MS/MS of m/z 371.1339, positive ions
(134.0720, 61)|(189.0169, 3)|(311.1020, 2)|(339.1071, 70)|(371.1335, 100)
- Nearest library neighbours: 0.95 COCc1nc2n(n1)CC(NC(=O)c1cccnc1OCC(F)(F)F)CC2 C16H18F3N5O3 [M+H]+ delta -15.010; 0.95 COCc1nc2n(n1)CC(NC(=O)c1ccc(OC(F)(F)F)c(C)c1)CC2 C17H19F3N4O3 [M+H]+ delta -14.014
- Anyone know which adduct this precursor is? [M+H]+
- Formula: C16H17F3N4O3
- Write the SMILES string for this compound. FC(F)(F)Oc1ccc(C(=O)NC2CCc3nc(COC)nn3C2)cc1
- Instrument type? Bruker timsTOF Pro 2
- Collision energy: 20 eV
- CCS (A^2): 187.6
